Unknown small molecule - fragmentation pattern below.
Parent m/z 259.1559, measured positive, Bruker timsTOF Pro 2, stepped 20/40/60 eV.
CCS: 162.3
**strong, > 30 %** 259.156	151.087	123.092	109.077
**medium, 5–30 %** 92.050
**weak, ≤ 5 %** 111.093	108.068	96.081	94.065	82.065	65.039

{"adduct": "[M+H]+", "formula": "C14H18N4O", "smiles": "Cc1ccnc(NC(=O)Cc2c(C)nn(C)c2C)c1"}
